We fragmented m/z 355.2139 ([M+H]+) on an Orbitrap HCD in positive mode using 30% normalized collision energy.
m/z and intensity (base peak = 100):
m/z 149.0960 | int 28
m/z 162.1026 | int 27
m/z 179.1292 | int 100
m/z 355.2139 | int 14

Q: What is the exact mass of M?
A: 354.2056
Q: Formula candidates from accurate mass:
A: C17H35FO2S2 (+1.1 ppm), C20H26N4O2 (+3.0 ppm), C12H31ClN8S (-4.1 ppm); 20 CHNOPSFCl formulas within 5 ppm
Q: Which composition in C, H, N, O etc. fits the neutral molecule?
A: C20H26N4O2
Q: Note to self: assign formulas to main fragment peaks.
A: 179.1292 C9H15N4+; 162.1026 C9H12N3+; 149.0960 C10H13O+
Q: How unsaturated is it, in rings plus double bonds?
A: 10
Q: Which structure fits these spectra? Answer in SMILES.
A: C1CCC(NC(=O)C(CC)c2ccc(OC)cc2)CN1c1cccnn1
